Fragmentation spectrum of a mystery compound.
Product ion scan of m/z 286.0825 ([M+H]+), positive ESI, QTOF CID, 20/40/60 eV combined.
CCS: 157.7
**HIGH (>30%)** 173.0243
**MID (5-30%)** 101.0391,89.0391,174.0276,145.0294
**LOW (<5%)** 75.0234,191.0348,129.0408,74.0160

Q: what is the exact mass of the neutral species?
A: 285.0750
Q: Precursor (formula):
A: C14H12N3O4+
Q: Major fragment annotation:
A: 173.0243 C10H5O3+; 145.0294 C9H5O2+; 101.0391 C8H5+
Q: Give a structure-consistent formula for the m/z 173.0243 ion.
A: C10H5O3+
Q: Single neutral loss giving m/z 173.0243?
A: C4H7N3O
Q: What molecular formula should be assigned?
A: C14H11N3O4
Q: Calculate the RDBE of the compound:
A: 11
Q: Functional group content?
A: amide, benzene ring
Q: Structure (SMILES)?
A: CCc1nonc1NC(=O)c1cc2ccccc2oc1=O
Q: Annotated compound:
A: N-(4-ethyl-1,2,5-oxadiazol-3-yl)-2-oxo-2H-chromene-3-carboxamide
